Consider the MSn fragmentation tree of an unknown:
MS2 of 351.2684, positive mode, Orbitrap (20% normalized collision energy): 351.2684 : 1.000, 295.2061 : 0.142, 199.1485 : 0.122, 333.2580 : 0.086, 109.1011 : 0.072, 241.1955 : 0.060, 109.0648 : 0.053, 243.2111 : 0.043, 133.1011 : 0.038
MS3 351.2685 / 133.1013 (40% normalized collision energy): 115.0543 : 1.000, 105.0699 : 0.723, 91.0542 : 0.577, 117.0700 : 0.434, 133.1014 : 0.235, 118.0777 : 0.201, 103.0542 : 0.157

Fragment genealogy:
C25H35O+, minus C15H22O gives C10H13+
adduct: [M+H-H2O]+
formula: C25H36O2
class: Lipids and lipid-like molecules > Prenol lipids > Sesterterpenoids
np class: Terpenoids; Sesterterpenoids; Ophiobolane sesterterpenoids
smiles: CC(C)=CC=CC(C)C1CCC2(C)CC3C(C)=CC(=O)C3C(CO)=CCC12
name: (6a)-21,21-O-dihydroophiobolin G
